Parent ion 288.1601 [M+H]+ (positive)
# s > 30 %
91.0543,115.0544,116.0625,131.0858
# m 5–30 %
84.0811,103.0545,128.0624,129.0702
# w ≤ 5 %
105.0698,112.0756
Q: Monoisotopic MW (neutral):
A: 287.1521
Q: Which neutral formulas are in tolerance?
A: C17H21NO3 (+2.4 ppm), C12H22ClN5O (+5.3 ppm), C11H22N5O2P (+6.0 ppm); 16 CHNOPSFCl formulas within 10 ppm
Q: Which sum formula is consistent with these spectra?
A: C17H21NO3
Q: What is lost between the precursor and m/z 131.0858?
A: C7H11NO3
Q: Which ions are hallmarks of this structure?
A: 91.0543 = benzyl/tropylium; 84.0811 = tetrahydropyridinium (piperidine type)
Q: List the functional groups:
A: carboxylic acid; amide; benzene ring; piperidine
Q: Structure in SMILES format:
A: O=C(O)C1CCCN(C(=O)Cc2ccc3c(c2)CCC3)C1
Q: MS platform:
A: Bruker timsTOF Pro 2
Q: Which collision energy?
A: 60 eV
Q: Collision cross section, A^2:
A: 169.3
